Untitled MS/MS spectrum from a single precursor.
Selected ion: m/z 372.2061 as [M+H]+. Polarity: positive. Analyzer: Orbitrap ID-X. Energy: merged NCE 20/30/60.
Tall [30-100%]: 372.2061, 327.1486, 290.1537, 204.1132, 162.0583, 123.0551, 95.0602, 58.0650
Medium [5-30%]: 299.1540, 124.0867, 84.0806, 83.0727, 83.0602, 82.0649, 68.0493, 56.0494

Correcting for [M+H]+, the parent compound comes out at 372.2061 - 1.0073 = 371.1988 Da.
23 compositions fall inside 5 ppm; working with C16H29N5O3S (-0.8 ppm; RDBE 5).
Proposed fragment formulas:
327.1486 C14H23N4O3S+, loss of dimethylamine or ethylamine (C2H7N)
290.1537 C12H24N3O3S+, loss of C4H6N2
204.1132 C11H14N3O+, loss of C5H16N2O2S
162.0583 C6H12NO2S+, loss of C10H18N4O
123.0551 C6H7N2O+, loss of C10H23N3O2S
95.0602 C5H7N2+, loss of C11H23N3O3S
84.0806 C5H10N+, loss of C11H20N4O3S; tetrahydropyridinium (piperidine type)
82.0649 C5H8N+, loss of C11H22N4O3S
58.0650 C3H8N+, loss of C13H22N4O3S
Q: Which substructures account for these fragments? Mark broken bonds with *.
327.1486 *C(C(=O)N1CCC(N(CC)S(C)(=O)=O)CC1)c1cncn1C
290.1537 *C(C(=O)N1CCC(N(CC)S(C)(=O)=O)CC1)N(C)C
204.1132 *C1CCN(C(=O)C(*)c2cncn2C)CC1
123.0551 *C(=O)C(*)c1cncn1C
Confirmed: CCN(C1CCN(C(=O)C(c2cncn2C)N(C)C)CC1)S(C)(=O)=O (C16H29N5O3S).
